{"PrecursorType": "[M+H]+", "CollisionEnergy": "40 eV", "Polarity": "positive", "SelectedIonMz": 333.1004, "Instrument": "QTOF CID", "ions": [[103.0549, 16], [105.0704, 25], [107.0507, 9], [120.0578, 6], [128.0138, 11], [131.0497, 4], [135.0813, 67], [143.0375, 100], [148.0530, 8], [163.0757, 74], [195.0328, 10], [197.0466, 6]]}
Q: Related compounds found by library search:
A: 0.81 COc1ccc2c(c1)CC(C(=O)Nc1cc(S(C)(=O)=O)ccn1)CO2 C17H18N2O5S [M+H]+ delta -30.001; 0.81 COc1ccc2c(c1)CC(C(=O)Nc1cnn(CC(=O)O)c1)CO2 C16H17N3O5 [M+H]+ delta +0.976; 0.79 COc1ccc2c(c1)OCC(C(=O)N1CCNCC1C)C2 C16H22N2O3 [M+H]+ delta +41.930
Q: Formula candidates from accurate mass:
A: C17H17ClN2O3 (+1.1 ppm), C16H17N2O4P (+1.6 ppm), C15H21FO3S2 (+4.5 ppm), C15H16ClF3N2O (+8.4 ppm); 81 CHNOPSFCl formulas within 10 ppm
Q: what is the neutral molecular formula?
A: C17H17ClN2O3
Q: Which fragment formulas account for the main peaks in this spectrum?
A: 163.0757 C10H11O2+, 143.0375 C6H8ClN2+, 135.0813 C9H11O+
Q: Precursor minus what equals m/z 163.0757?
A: C7H7ClN2O
Q: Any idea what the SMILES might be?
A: CN(C(=O)C1COc2ccc(OC)cc2C1)c1ccc(Cl)cn1
